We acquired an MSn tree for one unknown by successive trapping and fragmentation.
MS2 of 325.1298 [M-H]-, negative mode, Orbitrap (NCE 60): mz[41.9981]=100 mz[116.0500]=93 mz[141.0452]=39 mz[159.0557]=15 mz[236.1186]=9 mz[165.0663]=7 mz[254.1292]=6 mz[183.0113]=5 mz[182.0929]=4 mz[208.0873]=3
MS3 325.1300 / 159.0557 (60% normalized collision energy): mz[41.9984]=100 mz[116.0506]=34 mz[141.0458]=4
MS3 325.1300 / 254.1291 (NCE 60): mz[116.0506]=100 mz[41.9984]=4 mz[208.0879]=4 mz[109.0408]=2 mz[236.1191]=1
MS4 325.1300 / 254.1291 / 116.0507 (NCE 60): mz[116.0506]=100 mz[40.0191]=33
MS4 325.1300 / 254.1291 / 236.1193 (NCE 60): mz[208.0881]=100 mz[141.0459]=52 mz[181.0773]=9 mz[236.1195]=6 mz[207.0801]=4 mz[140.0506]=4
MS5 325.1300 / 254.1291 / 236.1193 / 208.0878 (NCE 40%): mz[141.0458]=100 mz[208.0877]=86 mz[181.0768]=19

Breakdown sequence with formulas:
C17H17N4O3-, minus C8H10N2O2 gives C9H7N2O-
C17H17N4O3-, minus C2HNO2 gives C15H16N3O-, minus C7H10N2O gives C8H6N-
C17H17N4O3-, minus C2HNO2 gives C15H16N3O-, minus H2O gives C15H14N3-, minus C2H4 gives C13H10N3-
1. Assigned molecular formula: C17H18N4O3
2. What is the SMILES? O=C1NC(=O)C2(CCCCC2NC(=O)c2cc3ccccc3[nH]2)N1
